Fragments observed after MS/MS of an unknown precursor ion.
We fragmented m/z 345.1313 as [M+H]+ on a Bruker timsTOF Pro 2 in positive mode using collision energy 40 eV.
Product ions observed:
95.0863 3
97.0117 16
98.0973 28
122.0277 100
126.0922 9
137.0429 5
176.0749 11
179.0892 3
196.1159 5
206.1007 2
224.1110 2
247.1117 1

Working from [M+H]+: M = 345.1313 - 1.0073 = 344.1240 Da.
Mass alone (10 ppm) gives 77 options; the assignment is C15H24N2O3S2, error +3.5 ppm, RDBE 5.
Subformula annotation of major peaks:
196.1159 C11H18NS+, loss of C4H7NO3S
137.0429 C8H9S+, loss of C7H16N2O3S
126.0922 C7H12NO+, loss of C8H13NO2S2
122.0277 C3H8NO2S+, loss of C12H17NOS
98.0973 C6H12N+, loss of C9H13NO3S2
97.0117 C5H5S+, loss of C10H20N2O3S
Rough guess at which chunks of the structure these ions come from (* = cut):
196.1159 *N1CCCCCC1Cc1cccs1
137.0429 *CCC(*)Cc1cccs1
126.0922 *C(=O)N1CCCCCC1*
122.0277 *CN(C)S(C)(=O)=O
What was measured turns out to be CN(CC(=O)N1CCCCCC1Cc1cccs1)S(C)(=O)=O, i.e. C15H24N2O3S2.
Stereochemistry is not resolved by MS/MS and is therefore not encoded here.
